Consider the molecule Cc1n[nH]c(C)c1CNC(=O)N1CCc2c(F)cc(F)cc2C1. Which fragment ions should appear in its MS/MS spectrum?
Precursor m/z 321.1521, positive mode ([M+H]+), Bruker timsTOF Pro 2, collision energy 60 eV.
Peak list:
68.0495/14
79.0544/5
80.0499/2
82.0652/8
95.0600/2
97.0762/23
109.0764/100
123.0568/2
127.0358/10
133.0454/14
141.0519/2
151.0362/7
152.0826/11
153.0520/12
158.0412/3
178.0468/10
